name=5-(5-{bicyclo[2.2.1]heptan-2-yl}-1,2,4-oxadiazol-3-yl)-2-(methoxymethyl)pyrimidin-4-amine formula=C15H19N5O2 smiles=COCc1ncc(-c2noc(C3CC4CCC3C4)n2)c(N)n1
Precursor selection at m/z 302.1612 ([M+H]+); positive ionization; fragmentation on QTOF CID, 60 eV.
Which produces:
67.056	4
77.039	2
79.055	2
92.037	5
93.045	3
93.071	10
94.041	4
95.087	100
106.041	4
108.044	5
119.048	11
121.052	20
148.063	19
149.046	6
173.047	3
241.109	2
CCS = 174.7
